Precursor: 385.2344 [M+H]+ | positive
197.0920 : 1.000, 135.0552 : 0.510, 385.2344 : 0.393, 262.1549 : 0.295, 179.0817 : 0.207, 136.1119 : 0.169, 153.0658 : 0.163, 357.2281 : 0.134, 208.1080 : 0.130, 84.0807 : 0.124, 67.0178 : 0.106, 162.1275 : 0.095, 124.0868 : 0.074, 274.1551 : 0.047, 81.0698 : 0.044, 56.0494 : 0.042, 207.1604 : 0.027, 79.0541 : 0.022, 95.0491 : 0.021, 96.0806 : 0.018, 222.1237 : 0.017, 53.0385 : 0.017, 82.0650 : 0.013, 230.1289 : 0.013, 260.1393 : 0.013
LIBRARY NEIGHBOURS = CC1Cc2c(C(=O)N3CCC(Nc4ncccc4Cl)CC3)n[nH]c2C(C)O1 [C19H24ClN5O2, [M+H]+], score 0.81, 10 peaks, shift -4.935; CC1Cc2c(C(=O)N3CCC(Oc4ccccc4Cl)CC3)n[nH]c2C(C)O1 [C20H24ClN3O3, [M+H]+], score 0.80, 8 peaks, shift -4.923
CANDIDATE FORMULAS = C20H28N6O2 (-0.7 ppm), C11H30FN10O2P (-0.9 ppm), C12H32N8O4S (+1.0 ppm), C19H32N2O6 (+2.8 ppm); 27 CHNOPSFCl formulas within 5 ppm
FORMULA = C20H28N6O2
RDBE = 10
SMILES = C1CCCc2c1nnn2C1CCN(C(=O)c2n[nH]c3c2CC(C)OC3C)CC1
INSTRUMENT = Orbitrap ID-X, MSn scans merged into one pseudo-MS2
COLLISION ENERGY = stepped or merged NCE 15/20/40/60
